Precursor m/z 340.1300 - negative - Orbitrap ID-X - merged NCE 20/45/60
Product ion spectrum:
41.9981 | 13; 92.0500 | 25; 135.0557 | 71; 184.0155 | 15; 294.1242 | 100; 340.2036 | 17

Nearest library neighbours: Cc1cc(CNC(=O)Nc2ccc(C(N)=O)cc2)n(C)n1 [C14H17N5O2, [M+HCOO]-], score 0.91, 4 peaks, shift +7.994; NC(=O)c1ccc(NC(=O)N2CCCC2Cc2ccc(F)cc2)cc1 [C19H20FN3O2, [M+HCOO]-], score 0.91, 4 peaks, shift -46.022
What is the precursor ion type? [M+HCOO]-
Provide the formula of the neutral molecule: C17H17N3O2
Top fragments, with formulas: 294.1242 C17H16N3O2-, 135.0557 C7H7N2O-, 92.0500 C6H6N-, 41.9981 CNO-
Characteristic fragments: 41.9981 = cyanate
Contained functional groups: amide; urea; benzene ring
Structure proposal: NC(=O)c1ccc(NC(=O)N2CCc3ccccc3C2)cc1
